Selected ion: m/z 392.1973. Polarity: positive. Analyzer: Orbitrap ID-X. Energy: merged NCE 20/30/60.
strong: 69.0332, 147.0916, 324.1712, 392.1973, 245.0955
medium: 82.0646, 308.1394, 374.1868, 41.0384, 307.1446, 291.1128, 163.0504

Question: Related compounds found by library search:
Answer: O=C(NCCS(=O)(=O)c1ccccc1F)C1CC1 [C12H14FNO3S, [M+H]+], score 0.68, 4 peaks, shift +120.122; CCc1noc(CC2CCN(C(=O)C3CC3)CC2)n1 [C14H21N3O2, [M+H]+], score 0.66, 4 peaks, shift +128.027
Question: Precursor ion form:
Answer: [M+H]+
Question: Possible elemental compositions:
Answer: C23H25N3O3 (+1.1 ppm), C15H29N5O5S (+2.8 ppm), C13H31F2N5O2S2 (+3.3 ppm); 40 CHNOPSFCl formulas within 5 ppm
Question: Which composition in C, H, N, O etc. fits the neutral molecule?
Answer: C23H25N3O3
Question: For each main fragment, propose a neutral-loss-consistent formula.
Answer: 324.1712 C19H22N3O2+; 147.0916 C9H11N2+; 69.0332 C4H5O+
Question: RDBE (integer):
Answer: 13
Question: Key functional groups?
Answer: amide; methoxy; benzene ring
Question: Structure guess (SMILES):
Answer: CCC1=Nc2ccccc2N=C(NC(=O)C2CC2)C1c1ccc(OC)c(OC)c1
